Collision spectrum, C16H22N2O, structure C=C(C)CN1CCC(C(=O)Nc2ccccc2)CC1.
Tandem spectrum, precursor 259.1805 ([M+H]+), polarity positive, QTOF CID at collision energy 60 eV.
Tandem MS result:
strong (>30%): 77.0385 [C6H5+] 82.0649 [C5H8N+] 94.0649 [C6H8N+]
medium (5-30%): 67.0412 [C4H5N+] 80.0489 [C5H6N+] 92.0496 [C6H6N+] 93.0572 [C6H7N+] 108.0811 [C7H10N+]
Collision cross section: 164.3
